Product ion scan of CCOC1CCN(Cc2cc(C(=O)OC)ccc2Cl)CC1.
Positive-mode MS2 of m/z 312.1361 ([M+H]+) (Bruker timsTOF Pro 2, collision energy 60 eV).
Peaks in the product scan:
strong (>30%): 89.039 125.016 153.011
medium (5-30%): 99.000 105.034 124.008 152.003 155.026 183.021
Ion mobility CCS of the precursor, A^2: 175.1
